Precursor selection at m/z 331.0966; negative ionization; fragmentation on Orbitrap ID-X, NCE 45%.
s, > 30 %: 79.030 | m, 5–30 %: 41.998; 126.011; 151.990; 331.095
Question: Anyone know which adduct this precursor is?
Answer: [M-H]-
Question: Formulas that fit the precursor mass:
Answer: C16H17ClN4O2 (-0.4 ppm), C13H21Cl2F3N2 (+1.5 ppm), C8H21ClN6O4S (+1.6 ppm), C11H14F2N6O4 (-1.8 ppm); 39 CHNOPSFCl formulas within 5 ppm
Question: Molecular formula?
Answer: C16H17ClN4O2
Question: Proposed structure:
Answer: CC(C)CNC(=O)c1ccc(NC(=O)c2ccnnc2)cc1Cl
